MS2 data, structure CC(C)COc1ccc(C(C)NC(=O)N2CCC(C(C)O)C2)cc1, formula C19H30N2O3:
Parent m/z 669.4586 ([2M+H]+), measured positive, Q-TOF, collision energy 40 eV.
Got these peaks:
Weak | 98.0965 [C6H12N+],116.1051,143.0873 [C11H11+],178.1278
Medium | 121.0642
Strong | 142.0881 [C7H12NO2+],159.1149,177.1297 [C12H17O+],185.1291 [C9H17N2O2+],335.2333
Ion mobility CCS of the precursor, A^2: 273.3
